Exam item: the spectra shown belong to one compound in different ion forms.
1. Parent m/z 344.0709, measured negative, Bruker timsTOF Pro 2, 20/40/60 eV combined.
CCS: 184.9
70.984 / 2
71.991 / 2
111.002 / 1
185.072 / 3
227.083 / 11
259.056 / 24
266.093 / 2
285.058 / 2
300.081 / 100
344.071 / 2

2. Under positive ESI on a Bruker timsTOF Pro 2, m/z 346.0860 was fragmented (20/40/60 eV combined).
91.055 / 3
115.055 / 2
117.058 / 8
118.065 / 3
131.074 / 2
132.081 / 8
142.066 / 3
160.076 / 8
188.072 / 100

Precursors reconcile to 345.0782 from 344.0709 as [M-H]-, 345.0787 from 346.0860 as [M+H]+.
{"formula": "C16H15N3O4S", "fragments": "from the [M-H]- precursor, 300.081 C15H14N3O2S-, 259.056 C13H11N2O2S-", "smiles": "CN1C(=O)CCc2cc(C(=O)NCc3nc(C(=O)O)cs3)ccc21"}
